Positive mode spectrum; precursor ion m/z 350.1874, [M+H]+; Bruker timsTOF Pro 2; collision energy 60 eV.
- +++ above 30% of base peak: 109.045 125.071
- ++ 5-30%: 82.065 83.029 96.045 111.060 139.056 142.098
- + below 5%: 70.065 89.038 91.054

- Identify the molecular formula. C18H24FN3O3
- Putative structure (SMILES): COc1ccc(F)cc1CC(=O)N1CCC2C(C1)NC(=O)N2C(C)C
